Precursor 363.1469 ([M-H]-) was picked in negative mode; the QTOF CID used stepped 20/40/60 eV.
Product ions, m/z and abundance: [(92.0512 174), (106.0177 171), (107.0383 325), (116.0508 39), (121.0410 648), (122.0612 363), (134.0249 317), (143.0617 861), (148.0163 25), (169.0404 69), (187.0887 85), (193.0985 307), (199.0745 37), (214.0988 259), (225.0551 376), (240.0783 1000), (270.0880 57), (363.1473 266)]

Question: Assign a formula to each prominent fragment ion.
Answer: 240.0783 C13H10N3O2-; 214.0988 C12H12N3O-; 193.0985 C10H13N2O2-; 143.0617 C9H7N2-; 134.0249 C7H4NO2-; 122.0612 C7H8NO-; 121.0410 C6H5N2O-; 92.0512 C6H6N-
Question: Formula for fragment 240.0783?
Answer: C13H10N3O2-
Question: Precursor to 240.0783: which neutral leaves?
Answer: C7H9NO
Question: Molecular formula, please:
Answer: C20H20N4O3
Question: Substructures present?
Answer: amide; methoxy; benzene ring; pyrazole
Question: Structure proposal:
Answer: COc1cccc(NC(=O)CN(C)C(=O)c2cnn(-c3ccccc3)c2)c1
Question: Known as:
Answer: N-(3-methoxyphenyl)-2-[N-methyl-1-(1-phenyl-1H-pyrazol-4-yl)formamido]acetamide
